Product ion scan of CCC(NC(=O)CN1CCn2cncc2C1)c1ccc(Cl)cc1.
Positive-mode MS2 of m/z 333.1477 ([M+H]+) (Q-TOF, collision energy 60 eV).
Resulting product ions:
>30%: 125.016 [C7H6Cl+]
5-30%: 81.046 [C4H5N2+],83.061 [C4H7N2+]
<5%: 89.040 [C7H5+],95.061 [C5H7N2+],99.000,122.072 [C6H8N3+],136.088
Collision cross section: 173.5
